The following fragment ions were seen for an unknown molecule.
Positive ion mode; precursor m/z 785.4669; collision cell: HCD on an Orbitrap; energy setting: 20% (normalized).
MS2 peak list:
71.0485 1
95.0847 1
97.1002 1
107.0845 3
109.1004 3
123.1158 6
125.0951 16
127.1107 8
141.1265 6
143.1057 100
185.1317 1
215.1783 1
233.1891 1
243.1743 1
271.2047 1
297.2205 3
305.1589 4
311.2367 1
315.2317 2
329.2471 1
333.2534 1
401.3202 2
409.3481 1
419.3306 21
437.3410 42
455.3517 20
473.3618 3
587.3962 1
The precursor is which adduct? [M+H]+
Formula: C41H68O14
Deduced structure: CC(C)(OC1OC(CO)C(O)C(O)C1O)C1CCC(C)(C2C(O)CC3(C)C4CC(O)C5C(C)(C)C(OC6OCC(O)C(O)C6O)CCC56CC46CCC23C)O1
Name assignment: Isoastragaloside IV
Most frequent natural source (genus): Astragalus
